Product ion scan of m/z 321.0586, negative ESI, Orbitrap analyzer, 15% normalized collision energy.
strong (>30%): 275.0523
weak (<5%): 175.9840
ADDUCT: [M+HCOO]-
CANDIDATE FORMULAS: C10H16N2O3S2 (+0.6 ppm), C6H12F3N4O3P (+1.8 ppm), C11H9FN6S (+3.8 ppm); 22 CHNOPSFCl formulas within 5 ppm
FORMULA: C10H16N2O3S2
FRAGMENTS: 275.0523 C10H15N2O3S2-, 175.9840 C5H6NO2S2-
RDBE: 4
SMILES: s1c(C(=O)NC(C)CC)cc(S(N)(=O)=O)c1C
